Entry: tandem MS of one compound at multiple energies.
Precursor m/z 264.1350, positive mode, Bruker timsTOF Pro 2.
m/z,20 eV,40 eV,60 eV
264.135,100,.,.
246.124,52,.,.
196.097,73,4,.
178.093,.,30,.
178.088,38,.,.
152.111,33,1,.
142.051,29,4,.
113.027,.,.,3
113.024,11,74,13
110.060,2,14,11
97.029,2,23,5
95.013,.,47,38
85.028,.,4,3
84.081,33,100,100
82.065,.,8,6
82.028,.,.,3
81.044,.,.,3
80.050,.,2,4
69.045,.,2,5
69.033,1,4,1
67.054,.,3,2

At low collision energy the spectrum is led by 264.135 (C13H18N3O3+); at high energy, 84.081 (C5H10N+) takes over.
adduct: [M+H]+
fragments: 246.124 C13H16N3O2+; 196.097 C10H14NO3+; 178.088 C10H12NO2+; 142.051 C6H8NO3+; 113.024 C5H5O3+; 110.060 C6H8NO+; 97.029 C5H5O2+; 95.013 C5H3O2+
formula: C13H17N3O3
smiles: O=C(O)C1(C(=O)N2CCCC(n3cccn3)C2)CC1
name: 1-[3-(1H-pyrazol-1-yl)piperidine-1-carbonyl]cyclopropane-1-carboxylic acid
